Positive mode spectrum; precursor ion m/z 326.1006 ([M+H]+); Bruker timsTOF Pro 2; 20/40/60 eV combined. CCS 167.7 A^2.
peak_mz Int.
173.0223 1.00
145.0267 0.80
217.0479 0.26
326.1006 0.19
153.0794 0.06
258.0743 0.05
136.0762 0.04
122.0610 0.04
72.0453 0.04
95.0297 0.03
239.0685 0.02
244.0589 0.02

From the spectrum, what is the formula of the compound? C16H14F3NO3. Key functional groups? amide; benzene ring; morpholine; furan; trifluoromethyl. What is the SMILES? O=C(c1cccc(C(F)(F)F)c1)N1CCOC(c2ccco2)C1. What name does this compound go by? 2-(furan-2-yl)-4-[3-(trifluoromethyl)benzoyl]morpholine.
